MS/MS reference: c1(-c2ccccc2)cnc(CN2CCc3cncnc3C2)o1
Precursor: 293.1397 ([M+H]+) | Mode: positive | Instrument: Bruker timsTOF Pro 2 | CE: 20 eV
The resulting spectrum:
+++, above 30% of base peak: 135.079; 158.061 [C10H8NO+] | ++, 5-30%: 103.054; 148.087 [C8H10N3+]; 160.076 [C10H10NO+] | +, below 5%: 134.072 [C7H8N3+]; 293.140 [C17H17N4O+]
Ion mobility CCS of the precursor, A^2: 174.1
